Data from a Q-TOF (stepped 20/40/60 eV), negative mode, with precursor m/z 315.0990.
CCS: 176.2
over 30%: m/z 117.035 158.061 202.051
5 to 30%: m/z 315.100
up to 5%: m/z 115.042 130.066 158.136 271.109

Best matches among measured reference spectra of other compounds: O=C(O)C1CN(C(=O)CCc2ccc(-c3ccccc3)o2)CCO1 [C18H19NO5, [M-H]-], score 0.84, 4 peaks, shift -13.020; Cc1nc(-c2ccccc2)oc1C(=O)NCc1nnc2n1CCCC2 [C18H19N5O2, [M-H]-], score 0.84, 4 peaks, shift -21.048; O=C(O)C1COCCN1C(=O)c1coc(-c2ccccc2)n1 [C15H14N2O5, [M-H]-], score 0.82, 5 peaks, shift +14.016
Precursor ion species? [M-H]-
What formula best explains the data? C16H16N2O5
Annotate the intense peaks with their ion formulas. 158.061 C10H8NO-
Loss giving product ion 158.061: C6H7NO4
Proposed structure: C(=O)(O)C1COCCN1C(=O)c1oc(-c2ccccc2)nc1C
